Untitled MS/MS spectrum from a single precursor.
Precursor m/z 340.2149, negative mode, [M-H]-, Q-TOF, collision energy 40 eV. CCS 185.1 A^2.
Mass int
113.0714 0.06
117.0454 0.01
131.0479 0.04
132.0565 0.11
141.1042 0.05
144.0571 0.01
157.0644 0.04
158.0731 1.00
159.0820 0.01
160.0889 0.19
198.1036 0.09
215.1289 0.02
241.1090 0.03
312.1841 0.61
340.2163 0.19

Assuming [M-H]-, what neutral mass results? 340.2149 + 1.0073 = 341.2222 Da.
10 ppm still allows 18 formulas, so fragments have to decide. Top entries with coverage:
C16H28FN5O2 -1.5 ppm, 48%
C19H27N5O +1.8 ppm, 100%
C17H32N3O2P -3.0 ppm, 48%
C19H32FNOS +9.7 ppm, 82%
The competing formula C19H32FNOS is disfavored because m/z 113.0714, explained by C19H27N5O as C5H9N2O-, is not a subformula ion of it.
Top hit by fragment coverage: C19H27N5O [+1.8 ppm, RDBE 9]
Product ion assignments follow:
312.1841 C17H22N5O-, loss of ethylene (C2H4)
241.1090 C13H13N4O-, loss of C6H13N
198.1036 C12H12N3-, loss of C7H14N2O
160.0889 C9H10N3-, loss of C10H16N2O
158.0731 C9H8N3-, loss of C10H18N2O
141.1042 C7H13N2O-, loss of C12H13N3
132.0565 C7H6N3-, loss of C12H20N2O
113.0714 C5H9N2O-, loss of C14H17N3
Fragment-to-structure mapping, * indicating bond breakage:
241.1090 *C(=O)N1CCCN(c2nc3ccccc3[nH]2)CC1
198.1036 *CCCN(CC*)c1nc2ccccc2[nH]1
141.1042 *N(*)C(=O)C1(N(C)C)CCC1
132.0565 *N(*)c1nc2ccccc2[nH]1
Compound: CN(C)C1(C(=O)N2CCCN(c3nc4ccccc4[nH]3)CC2)CCC1; Formula: C19H27N5O
